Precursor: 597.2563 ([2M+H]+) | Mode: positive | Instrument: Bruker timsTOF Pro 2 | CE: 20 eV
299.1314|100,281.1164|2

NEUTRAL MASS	298.1241
FORMULA	C13H16F2N4O2
FRAGMENTS	299.1314 C13H17F2N4O2+
